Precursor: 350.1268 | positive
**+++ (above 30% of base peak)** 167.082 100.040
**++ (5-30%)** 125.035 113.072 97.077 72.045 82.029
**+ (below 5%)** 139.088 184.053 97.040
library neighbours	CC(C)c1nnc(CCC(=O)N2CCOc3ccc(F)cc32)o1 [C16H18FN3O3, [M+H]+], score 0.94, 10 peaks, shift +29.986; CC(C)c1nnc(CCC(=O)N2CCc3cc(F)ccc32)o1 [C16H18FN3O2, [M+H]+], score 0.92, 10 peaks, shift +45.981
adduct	[M+H]+
formula	C17H20ClN3O3
smiles	CC1CN(C(=O)CCc2nnc(C(C)C)o2)c2cccc(Cl)c2O1
name	1-(8-chloro-2-methyl-3,4-dihydro-2H-1,4-benzoxazin-4-yl)-3-[5-(propan-2-yl)-1,3,4-oxadiazol-2-yl]propan-1-one
instrument	Bruker timsTOF Pro 2
collision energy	40 eV
ccs	186.8
